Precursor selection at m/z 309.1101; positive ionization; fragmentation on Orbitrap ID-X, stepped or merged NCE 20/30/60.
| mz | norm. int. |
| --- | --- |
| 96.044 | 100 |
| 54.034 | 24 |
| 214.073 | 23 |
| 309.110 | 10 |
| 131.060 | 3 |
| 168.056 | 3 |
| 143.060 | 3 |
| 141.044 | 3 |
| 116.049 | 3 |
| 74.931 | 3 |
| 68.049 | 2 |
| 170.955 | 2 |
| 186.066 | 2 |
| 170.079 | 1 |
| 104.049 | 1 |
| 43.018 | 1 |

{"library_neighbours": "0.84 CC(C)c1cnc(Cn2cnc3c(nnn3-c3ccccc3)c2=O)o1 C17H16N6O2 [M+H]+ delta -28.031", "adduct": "[M+H]+", "neutral_mass": "308.1022", "candidate_formulas": "C12H18F6S (-1.7 ppm), C15H12N6O2 (+2.1 ppm), C14H16F4O3 (-2.4 ppm); 29 CHNOPSFCl formulas within 5 ppm", "formula": "C15H12N6O2", "fragments": "214.073 C10H8N5O+, 96.044 C5H6NO+, 54.034 C3H4N+", "rdbe": "13", "smiles": "Cc1cnc(Cn2cnc3c(nnn3-c3ccccc3)c2=O)o1"}
